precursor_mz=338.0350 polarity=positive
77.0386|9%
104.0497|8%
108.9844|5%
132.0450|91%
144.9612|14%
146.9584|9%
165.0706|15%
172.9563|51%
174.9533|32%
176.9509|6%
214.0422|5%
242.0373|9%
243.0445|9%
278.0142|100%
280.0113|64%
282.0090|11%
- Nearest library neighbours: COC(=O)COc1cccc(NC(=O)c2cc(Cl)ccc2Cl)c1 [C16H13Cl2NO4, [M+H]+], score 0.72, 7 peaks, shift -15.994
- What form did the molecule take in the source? [M+H]+
- Top-ranked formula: C16H13Cl2NO3
- Exercise: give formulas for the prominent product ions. 278.0142 C14H10Cl2NO+; 172.9563 C7H3Cl2O+; 132.0450 C8H6NO+
- Unsaturation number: 10
- Structure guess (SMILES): COC(=O)Cc1cccc(NC(=O)c2c(Cl)cccc2Cl)c1
- Which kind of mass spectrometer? Bruker timsTOF Pro 2
- CE: 20/40/60 eV combined
- CCS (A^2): 171.2
